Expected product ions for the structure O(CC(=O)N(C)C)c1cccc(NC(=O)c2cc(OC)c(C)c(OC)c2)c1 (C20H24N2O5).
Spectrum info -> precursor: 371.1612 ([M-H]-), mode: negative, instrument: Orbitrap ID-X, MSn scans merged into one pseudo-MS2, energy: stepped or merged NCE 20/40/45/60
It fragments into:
41.998 [45%] [CNO-], 61.988 [3%], 91.019 [5%] [C6H3O-], 134.025 [95%] [C7H4NO2-], 136.052 [5%] [C8H8O2-]
184.053 [2%], 226.051 [3%], 227.071 [8%], 254.046 [7%], 255.053 [2%]
268.061 [3%] [C15H10NO4-], 269.069 [3%] [C15H11NO4-], 284.093 [13%] [C16H14NO4-], 285.100 [12%] [C16H15NO4-], 371.161 [100%] [C20H23N2O5-]
